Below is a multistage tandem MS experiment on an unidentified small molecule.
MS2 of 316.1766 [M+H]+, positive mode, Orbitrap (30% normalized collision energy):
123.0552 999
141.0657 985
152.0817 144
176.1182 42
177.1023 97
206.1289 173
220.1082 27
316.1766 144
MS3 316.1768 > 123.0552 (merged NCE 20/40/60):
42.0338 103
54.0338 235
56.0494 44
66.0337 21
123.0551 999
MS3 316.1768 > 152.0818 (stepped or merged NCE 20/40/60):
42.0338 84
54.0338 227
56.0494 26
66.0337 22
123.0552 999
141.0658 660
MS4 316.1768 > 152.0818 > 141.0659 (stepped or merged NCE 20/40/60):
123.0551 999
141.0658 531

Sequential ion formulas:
C16H22N5O2+ -(C10H15N3O)-> C6H7N2O+
C16H22N5O2+ -(C9H12N2O)-> C7H10N3O+
Question: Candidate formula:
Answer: C16H21N5O2
Question: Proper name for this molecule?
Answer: 3-{[1-(1,3-dimethyl-1H-pyrazole-5-carbonyl)pyrrolidin-3-yl]methoxy}-6-methylpyridazine
Question: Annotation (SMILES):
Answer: Cc1ccc(OCC2CCN(C(=O)c3cc(C)nn3C)C2)nn1
